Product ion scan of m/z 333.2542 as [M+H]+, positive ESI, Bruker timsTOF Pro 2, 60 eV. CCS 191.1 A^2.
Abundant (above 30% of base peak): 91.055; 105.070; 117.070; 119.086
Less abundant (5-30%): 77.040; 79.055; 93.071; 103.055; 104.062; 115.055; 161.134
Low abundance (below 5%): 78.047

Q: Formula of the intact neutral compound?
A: C20H32N2O2
Q: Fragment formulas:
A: 119.086 C9H11+; 117.070 C9H9+; 91.055 C7H7+
Q: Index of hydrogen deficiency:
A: 6
Q: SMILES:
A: CC(C)Cc1ccc(C(C)NC(=O)CN(C)CC2CCOC2)cc1
